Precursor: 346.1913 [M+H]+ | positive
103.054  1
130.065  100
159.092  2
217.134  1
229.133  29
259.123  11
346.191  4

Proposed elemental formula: C22H23N3O
Rings/DBs: 13
Which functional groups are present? amide; benzene ring; indole
Q: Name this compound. N,N-bis(1H-indol-4-ylmethyl)butanamide
Resolved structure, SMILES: CCCC(=O)N(Cc1cccc2[nH]ccc12)Cc1cccc2[nH]ccc12
Instrument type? Orbitrap ID-X
Collision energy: merged NCE 15/20/60
